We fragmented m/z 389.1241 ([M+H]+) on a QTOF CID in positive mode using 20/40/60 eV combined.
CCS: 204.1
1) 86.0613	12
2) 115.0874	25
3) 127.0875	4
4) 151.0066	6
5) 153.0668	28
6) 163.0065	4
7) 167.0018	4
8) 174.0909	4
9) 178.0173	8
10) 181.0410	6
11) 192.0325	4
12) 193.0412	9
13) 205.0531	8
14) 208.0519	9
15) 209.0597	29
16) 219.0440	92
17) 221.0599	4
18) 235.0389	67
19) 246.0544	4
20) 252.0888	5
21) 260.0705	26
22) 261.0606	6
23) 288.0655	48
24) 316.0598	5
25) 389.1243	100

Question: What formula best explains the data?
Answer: C16H17ClN8O2
Question: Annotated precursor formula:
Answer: C16H18ClN8O2+
Question: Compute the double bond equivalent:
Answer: 12
Question: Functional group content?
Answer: amide, benzene ring, aryl chloride
Question: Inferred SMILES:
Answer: Cc1nc(-c2ccc(NC(=O)c3cn(CC(=O)N(C)C)nn3)cc2Cl)n[nH]1
